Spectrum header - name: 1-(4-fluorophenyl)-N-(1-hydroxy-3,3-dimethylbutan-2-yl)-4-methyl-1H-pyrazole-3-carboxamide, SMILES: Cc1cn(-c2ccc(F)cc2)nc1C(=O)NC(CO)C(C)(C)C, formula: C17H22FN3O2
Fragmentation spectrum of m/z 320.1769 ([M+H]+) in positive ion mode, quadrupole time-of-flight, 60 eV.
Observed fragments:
74.0166 38
95.0303 486
105.0713 78
107.0759 27
108.0249 25
109.0465 29
121.0449 68
122.0407 421
124.0574 42
128.0500 140
135.0486 219
146.0408 623
148.0562 255
155.0617 91
158.0425 27
160.0439 253
173.0506 130
174.0601 34
175.0645 35
203.0622 999
Collision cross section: 179.0
